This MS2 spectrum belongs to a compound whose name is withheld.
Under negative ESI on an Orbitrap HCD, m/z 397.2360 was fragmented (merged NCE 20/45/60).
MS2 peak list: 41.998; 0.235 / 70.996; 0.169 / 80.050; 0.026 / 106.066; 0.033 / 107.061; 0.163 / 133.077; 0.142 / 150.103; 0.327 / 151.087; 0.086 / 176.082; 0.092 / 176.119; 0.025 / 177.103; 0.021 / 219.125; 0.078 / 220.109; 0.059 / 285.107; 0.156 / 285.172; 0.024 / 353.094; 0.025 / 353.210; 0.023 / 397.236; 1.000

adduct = [M-H]-
neutral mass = 398.2430
diagnostic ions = 41.998 = cyanate
formula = C21H30N6O2
groups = amide, aniline nitrogen, piperazine, pyrazole, pyrimidine
smiles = n1[nH]c2c(c1C(=O)N1CCN(c3cc(C)nc(C(C)C)n3)CC1)CC(C)OC2C
